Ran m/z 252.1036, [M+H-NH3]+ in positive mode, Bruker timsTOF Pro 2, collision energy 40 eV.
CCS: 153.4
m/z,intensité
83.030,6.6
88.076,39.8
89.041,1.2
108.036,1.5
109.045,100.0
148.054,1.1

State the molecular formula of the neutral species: C13H17FN2O3. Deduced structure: COCCN(CC(N)=O)C(=O)Cc1ccc(F)cc1.
